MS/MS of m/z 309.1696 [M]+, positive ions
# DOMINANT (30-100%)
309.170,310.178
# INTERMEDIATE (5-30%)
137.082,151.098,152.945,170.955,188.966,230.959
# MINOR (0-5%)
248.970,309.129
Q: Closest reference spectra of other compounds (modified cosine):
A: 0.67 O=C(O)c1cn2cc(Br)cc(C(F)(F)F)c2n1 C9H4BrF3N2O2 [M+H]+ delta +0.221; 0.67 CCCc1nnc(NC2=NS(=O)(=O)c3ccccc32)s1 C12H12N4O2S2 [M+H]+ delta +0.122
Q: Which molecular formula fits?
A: C16H19N7
Q: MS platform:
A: Orbitrap ID-X
Q: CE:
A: NCE 20%
